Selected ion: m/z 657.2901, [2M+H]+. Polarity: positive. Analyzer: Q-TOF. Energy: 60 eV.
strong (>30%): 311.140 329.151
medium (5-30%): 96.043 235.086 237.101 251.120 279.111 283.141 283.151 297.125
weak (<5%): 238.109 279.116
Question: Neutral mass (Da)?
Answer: 328.1423
Question: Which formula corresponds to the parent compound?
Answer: C18H20N2O4
Question: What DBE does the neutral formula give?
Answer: 10
Question: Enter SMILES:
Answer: COCc1cccc(C=Cc2nc(C)c(CCC(=O)O)c(=O)[nH]2)c1
